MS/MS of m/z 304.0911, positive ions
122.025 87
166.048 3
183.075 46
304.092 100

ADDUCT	[M+H]+
CANDIDATE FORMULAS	C12H12F3N3O3 (+2.5 ppm), C9H21NO6S2 (+9.2 ppm), C11H14FN3O6 (-9.4 ppm); 47 CHNOPSFCl formulas within 10 ppm
FORMULA	C12H12F3N3O3
GROUPS	amide; pyridine; pyrrolidine; trifluoromethyl
SMILES	NC(=O)C1CN(C(=O)c2ccc(O)nc2)CC1C(F)(F)F
NAME	(3S,4S)-1-(6-hydroxypyridine-3-carbonyl)-4-(trifluoromethyl)pyrrolidine-3-carboxamide
INSTRUMENT	Bruker timsTOF Pro 2
COLLISION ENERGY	20 eV
CCS	165.7
